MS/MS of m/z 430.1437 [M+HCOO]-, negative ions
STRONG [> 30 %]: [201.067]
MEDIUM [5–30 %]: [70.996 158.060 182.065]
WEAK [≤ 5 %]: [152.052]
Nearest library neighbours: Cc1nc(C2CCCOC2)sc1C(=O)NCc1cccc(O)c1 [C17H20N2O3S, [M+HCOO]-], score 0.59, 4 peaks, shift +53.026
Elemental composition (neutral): C20H23N3O3S
Title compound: (3S)-2-[4-methyl-2-(oxan-3-yl)-1,3-thiazole-5-carbonyl]-1,2,3,4-tetrahydroisoquinoline-3-carboxamide
Resolved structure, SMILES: Cc1nc(C2CCCOC2)sc1C(=O)N1Cc2ccccc2CC1C(N)=O
Instrument: Bruker timsTOF Pro 2
Collision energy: 40 eV
Collision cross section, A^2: 201.2
